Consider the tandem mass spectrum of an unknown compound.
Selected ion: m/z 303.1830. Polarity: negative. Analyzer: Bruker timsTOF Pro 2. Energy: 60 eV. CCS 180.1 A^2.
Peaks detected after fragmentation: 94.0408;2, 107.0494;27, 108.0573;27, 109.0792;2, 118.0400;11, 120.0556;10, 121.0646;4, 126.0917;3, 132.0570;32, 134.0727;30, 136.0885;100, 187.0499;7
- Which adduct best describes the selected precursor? [M-H]-
- Write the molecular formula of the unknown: C16H24N4O2
- Proposed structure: CC(C)c1nccnc1NC(=O)C1CC(=O)N(C(C)(C)C)C1
- Name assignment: 1-tert-butyl-5-oxo-N-[3-(propan-2-yl)pyrazin-2-yl]pyrrolidine-3-carboxamide
